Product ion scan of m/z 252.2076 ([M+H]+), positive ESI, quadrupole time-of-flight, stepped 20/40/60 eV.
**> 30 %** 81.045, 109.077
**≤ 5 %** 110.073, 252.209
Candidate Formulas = C14H25N3O (+2.2 ppm), C11H26FN3O2 (-2.3 ppm), C7H22FN9 (+8.4 ppm)
Formula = C14H25N3O
Fragments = 109.077 C6H9N2+; 81.045 C4H5N2+
Rdbe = 4
Smiles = C1CC(CNCc2cnn(CC)c2)C(C(C)C)O1
